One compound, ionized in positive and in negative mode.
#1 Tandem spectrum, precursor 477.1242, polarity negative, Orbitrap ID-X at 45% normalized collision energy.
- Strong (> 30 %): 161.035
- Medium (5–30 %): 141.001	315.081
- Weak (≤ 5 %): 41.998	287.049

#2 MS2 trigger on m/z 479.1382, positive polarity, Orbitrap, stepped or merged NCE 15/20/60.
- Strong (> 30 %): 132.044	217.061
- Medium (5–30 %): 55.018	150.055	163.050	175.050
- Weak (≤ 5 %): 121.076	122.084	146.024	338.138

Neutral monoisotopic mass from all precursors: 478.1315 from 477.1242 as [M-H]-, 478.1309 from 479.1382 as [M+H]+.
1. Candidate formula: C24H22N4O5S
2. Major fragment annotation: from the [M+H]+ precursor, 217.061 C11H9N2O3+, 175.050 C9H7N2O2+, 163.050 C8H7N2O2+, 132.044 C8H6NO+, 55.018 C3H3O+
3. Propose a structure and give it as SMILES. Cc1ccc(NC(=O)CCn2c(=O)[nH]c(=O)c3ccccc32)cc1NS(=O)(=O)c1ccccc1
